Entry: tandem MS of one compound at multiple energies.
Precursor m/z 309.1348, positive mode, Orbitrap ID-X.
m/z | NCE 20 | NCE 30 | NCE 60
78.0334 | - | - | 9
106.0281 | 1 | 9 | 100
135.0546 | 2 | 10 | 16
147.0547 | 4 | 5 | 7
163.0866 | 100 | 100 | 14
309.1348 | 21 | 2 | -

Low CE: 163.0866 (C9H11N2O+) most intense. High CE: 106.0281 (C6H4NO+) most intense.
ADDUCT: [M+H]+
FRAGMENTS: 163.0866 C9H11N2O+; 135.0546 C7H7N2O+; 106.0281 C6H4NO+
FORMULA: C17H16N4O2
SMILES: O=C(NCCCn1cnc2ccccc2c1=O)c1ccncc1
